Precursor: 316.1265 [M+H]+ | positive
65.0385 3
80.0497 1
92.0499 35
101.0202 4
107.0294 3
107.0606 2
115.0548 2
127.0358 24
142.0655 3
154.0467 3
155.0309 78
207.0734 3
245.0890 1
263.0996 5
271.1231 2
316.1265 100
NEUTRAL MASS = 315.1183
CANDIDATE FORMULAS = C17H15F2N3O (+2.9 ppm), C7H13F4N9O (+4.1 ppm), C17H18FN3S (-4.2 ppm), C20H14FN3 (+6.5 ppm); 42 CHNOPSFCl formulas within 10 ppm
FORMULA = C17H15F2N3O
GROUPS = amide, nitrile, benzene ring, pyridine, aryl fluoride
SMILES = Cc1cc(C(=O)N(CCC#N)Cc2cccnc2)c(F)cc1F
INSTRUMENT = Bruker timsTOF Pro 2
COLLISION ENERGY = 20/40/60 eV combined
CCS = 173.7
